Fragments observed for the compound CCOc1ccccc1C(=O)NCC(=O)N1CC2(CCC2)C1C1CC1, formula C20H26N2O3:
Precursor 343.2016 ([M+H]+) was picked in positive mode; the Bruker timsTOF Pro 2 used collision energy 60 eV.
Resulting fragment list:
#m/z | relative abundance | label
65.0387 | 6 | C5H5+
67.0541 | 4 | C5H7+
77.0384 | 25 | C6H5+
79.0542 | 13 | C6H7+
91.0547 | 11 | C7H7+
93.0338 | 25 | C6H5O+
93.0702 | 14 | C7H9+
103.0547 | 14 | C8H7+
121.0288 | 100 | C7H5O2+
121.0654 | 34 | C8H9O+
131.0494 | 18 | C9H7O+
149.0600 | 13 | C9H9O2+
Ion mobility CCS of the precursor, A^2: 186.2
